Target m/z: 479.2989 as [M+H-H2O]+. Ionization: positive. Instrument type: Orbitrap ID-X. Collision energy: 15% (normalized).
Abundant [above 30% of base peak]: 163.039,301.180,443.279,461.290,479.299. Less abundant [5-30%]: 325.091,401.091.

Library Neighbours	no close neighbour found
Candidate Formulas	C17H41F4N8O2P (-0.9 ppm), C27H44O8 (-2.9 ppm), C30H47Cl2F (-3.4 ppm); 58 CHNOPSFCl formulas within 5 ppm
Formula	C27H44O8
Precursor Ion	C27H43O7+
Class	Bile acids, alcohols and derivatives
Np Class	Terpenoids; Steroids; Ecdysteroids
Smiles	CC(O)(CO)CCC(O)C(C)(O)C1CCC2(O)C3=CC(=O)C4CC(O)C(O)CC4(C)C3CCC12C
Reported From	Vitex glabrata, Chenopodium quinoa and 2 more
